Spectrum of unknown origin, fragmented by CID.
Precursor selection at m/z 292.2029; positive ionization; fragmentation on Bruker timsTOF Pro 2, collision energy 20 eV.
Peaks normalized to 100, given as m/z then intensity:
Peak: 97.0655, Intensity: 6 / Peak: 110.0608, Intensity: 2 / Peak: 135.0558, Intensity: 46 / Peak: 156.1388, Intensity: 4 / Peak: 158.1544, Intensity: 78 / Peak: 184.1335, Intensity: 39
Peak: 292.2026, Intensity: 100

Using [M+H]+, the arithmetic 292.2029 - 1.0073 gives 291.1956 Da for M.
Candidates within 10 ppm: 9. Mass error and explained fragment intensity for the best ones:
C13H26FN3O3 -0.7 ppm, 69%
C14H30NO3P -2.4 ppm, 69%
C16H25N3O2 +3.3 ppm, 96%
The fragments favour C16H25N3O2 (+3.3 ppm; RDBE 6).
What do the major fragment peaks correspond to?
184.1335 C10H18NO2+, loss of C6H8N2
158.1544 C9H20NO+, loss of C7H6N2O
156.1388 C9H18NO+, loss of C7H8N2O
135.0558 C7H7N2O+, loss of C9H19NO
97.0655 C6H9O+, loss of C10H17N3O
Each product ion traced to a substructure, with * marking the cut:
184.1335 *C(=O)N(CCC)CC1CCCCO1
158.1544 *N(CCC)CC1CCCCO1
156.1388 *N(CCC)CC1CCCCO1
135.0558 *C(=O)Nc1ccncc1C
What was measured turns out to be O=C(Nc1ccncc1C)N(CCC)CC1CCCCO1, i.e. C16H25N3O2.
